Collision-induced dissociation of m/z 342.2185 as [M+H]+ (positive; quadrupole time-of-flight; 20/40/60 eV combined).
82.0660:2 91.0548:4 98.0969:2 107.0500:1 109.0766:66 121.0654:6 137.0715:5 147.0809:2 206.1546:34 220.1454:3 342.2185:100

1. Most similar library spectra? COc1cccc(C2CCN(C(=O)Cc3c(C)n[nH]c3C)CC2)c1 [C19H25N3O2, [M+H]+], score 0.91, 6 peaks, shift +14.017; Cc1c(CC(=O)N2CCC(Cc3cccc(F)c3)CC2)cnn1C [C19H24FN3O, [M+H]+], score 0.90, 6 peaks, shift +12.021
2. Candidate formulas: C20H27N3O2 (+2.6 ppm), C19H32ClNO2 (-2.7 ppm), C15H25F2N7 (-8.0 ppm); 29 CHNOPSFCl formulas within 10 ppm
3. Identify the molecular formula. C20H27N3O2
4. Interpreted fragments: 206.1546 C13H20NO+; 137.0715 C7H9N2O+; 121.0654 C8H9O+; 109.0766 C6H9N2+; 91.0548 C7H7+
5. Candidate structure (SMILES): C(C(=O)N1CCC(Cc2ccccc2OC)CC1)c1cnn(C)c1C
6. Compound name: 2-(1,5-dimethyl-1H-pyrazol-4-yl)-1-{4-[(2-methoxyphenyl)methyl]piperidin-1-yl}ethan-1-one
